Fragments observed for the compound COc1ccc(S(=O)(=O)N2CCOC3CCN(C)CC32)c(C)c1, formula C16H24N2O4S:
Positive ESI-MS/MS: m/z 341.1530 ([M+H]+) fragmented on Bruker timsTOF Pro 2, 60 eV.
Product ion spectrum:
77.039 281
78.046 145
80.050 81
81.057 91
82.066 455
83.073 265
84.081 85
91.055 668
94.065 106
96.081 272
98.060 97
98.097 83
99.068 60
106.042 67
111.092 54
112.077 183
121.066 999
125.108 76
137.060 214
155.118 70
